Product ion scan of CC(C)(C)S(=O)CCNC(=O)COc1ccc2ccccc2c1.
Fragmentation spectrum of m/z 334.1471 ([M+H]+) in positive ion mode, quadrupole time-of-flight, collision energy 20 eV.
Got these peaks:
strong: 278.086 [C14H16NO3S+]
medium: 145.065 [C10H9O+] 157.066 [C11H9O+] 185.060 [C12H9O2+] 202.087 [C12H12NO2+] 260.075 [C14H14NO2S+] 280.083
weak: 77.006 [C2H5OS+] 134.027 [C4H8NO2S+] 200.072 [C12H10NO2+] 215.017 228.103 [C14H14NO2+]
Collision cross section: 177.2
